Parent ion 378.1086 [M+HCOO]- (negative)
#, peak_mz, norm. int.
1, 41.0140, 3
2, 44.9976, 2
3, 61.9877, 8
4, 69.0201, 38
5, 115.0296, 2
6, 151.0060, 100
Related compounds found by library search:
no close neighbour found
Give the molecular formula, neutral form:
C14H16ClN7O
Annotated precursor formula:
C15H17ClN7O3-
Give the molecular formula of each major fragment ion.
69.0201 CHN4-
Inferred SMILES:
O=C(CCCn1cnnn1)NCCn1cnc2cc(Cl)ccc21
Instrument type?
Orbitrap ID-X
Which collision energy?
NCE 60
